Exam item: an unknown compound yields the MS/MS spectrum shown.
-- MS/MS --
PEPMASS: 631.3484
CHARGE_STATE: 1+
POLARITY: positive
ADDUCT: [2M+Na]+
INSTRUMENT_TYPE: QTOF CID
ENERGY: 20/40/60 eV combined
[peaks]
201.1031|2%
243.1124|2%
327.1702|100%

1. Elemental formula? C17H24N2O3
2. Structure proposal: C(CNC(=O)c1cccc(C)c1)NC(=O)CC1(O)CCCC1
